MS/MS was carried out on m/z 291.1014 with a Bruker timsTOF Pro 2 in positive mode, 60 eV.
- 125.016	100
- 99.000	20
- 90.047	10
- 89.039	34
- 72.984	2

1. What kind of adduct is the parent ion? [M+H]+
2. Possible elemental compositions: C14H15ClN4O (+2.4 ppm), C12H19FN2OS2 (+6.3 ppm), C9H12F6N4 (-8.6 ppm), C17H11FN4 (-9.1 ppm); 48 CHNOPSFCl formulas within 10 ppm
3. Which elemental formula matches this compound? C14H15ClN4O
4. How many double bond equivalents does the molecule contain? 9
5. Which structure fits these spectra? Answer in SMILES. Cc1n[nH]nc1C(=O)N(Cc1ccc(Cl)cc1)C1CC1
